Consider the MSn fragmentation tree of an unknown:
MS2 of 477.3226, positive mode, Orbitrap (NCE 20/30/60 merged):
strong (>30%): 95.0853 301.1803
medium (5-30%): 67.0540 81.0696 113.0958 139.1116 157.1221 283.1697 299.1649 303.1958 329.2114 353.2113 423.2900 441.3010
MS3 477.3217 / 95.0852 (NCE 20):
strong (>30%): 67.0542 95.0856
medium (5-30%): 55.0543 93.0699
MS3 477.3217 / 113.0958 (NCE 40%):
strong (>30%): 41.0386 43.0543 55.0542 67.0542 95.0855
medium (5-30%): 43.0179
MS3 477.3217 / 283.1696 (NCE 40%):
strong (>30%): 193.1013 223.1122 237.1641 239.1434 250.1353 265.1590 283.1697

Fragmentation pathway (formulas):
C28H45O6+, minus C21H34O6 gives C7H11+
C28H45O6+, minus C21H32O5 gives C7H13O+
C28H45O6+, minus C9H22O4 gives C19H23O2+
Note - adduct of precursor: [M+H-H2O]+. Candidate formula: C28H46O7. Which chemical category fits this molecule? Bile acids, alcohols and derivatives. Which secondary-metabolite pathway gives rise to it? Terpenoids / Steroids. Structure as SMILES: C(C(C)C(C)(C)O)C(O)C(C)(O)C1CCC2(O)C3=CC(=O)C4CC(O)C(O)CC4(C)C3CCC12C. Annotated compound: Makisteron-A.
